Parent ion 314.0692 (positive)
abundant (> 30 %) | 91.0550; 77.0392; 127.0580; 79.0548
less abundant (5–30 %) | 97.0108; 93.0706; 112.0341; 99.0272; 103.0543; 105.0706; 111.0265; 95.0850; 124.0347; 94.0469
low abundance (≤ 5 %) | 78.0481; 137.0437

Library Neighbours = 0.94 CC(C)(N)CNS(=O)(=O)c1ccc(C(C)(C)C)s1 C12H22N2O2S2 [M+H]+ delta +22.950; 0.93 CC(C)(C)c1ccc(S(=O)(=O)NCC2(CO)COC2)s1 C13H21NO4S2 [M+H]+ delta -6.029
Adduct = [M+H]+
Formula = C11H17F2NO3S2
Fragments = 127.0580 C7H11S+, 124.0347 C7H8S+, 94.0469 C3H6F2N+, 78.0481 C3H7FO+, 77.0392 C3H6FO+
Smiles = CC(C)(C)c1ccc(S(=O)(=O)NCC(F)(F)CO)s1
Instrument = Bruker timsTOF Pro 2
Collision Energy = 60 eV
Ccs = 180.6
